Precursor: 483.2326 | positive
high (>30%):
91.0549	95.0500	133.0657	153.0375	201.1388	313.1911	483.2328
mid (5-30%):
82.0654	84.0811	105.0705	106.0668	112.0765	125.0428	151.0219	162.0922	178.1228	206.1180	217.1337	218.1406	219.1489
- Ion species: [M+H]+
- Exact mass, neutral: 482.2239
- Which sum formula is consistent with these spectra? C27H34N2O4S
- Key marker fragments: 91.0549 = benzyl/tropylium
- rdbe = 12
- What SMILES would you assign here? c1c(C)ccc(C)c1S(=O)(=O)C1(C(=O)N2CCC(C(=O)NCc3ccccc3)CC2)CCCC1
- MS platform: Bruker timsTOF Pro 2
- CE: stepped 20/40/60 eV
- CCS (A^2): 214.1
